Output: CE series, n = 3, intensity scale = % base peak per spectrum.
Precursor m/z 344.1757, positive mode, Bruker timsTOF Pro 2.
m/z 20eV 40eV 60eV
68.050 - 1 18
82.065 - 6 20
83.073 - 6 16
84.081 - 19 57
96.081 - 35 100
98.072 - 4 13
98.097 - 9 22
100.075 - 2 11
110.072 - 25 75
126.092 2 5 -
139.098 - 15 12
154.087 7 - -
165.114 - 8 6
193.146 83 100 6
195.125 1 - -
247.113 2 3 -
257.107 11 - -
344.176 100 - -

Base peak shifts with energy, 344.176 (C14H26N5O3S+) first, then 96.081 (C6H10N+) at the top of the ramp.
Precursor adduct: [M+H]+. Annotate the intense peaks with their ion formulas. 257.107 C10H17N4O2S+, 193.146 C10H17N4+, 139.098 C6H11N4+, 110.072 C5H8N3+, 98.097 C6H12N+, 98.072 C4H8N3+, 96.081 C6H10N+, 84.081 C5H10N+. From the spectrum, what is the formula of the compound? C14H25N5O3S. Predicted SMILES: [nH]1nc(CN2CCCC(S(=O)(=O)N3CCOCC3)C2)nc1CC. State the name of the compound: 4-({1-[(5-ethyl-1H-1,2,4-triazol-3-yl)methyl]piperidin-3-yl}sulfonyl)morpholine.
